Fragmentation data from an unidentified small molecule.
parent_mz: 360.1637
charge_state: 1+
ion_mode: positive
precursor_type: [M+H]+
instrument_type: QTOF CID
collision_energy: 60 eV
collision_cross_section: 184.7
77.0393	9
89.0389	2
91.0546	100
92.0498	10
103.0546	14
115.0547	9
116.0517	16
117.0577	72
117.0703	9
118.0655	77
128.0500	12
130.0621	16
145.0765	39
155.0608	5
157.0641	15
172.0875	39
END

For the [M+H]+ case the neutral comes to 360.1637 - 1.0073 = 359.1564 Da.
Of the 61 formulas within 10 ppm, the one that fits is C18H19F2N5O (+1.8 ppm, RDBE 11).
The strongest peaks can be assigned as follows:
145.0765 C9H9N2+, loss of C9H11F2N3O
118.0655 C8H8N+, loss of C10H12F2N4O
103.0546 C8H7+, loss of C10H13F2N5O
92.0498 C6H6N+, loss of C12H14F2N4O
91.0546 C7H7+, loss of C11H13F2N5O; benzyl/tropylium
Proposed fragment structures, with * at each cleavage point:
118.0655 *NC(C)c1ccc(*)cc1
103.0546 *c1ccc(C(*)C)cc1
92.0498 *Cc1cccnc1*
This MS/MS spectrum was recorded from CC(NCc1cccnc1OCC(F)F)c1ccc(-n2cncn2)cc1, which has the formula C18H19F2N5O.
Caveat: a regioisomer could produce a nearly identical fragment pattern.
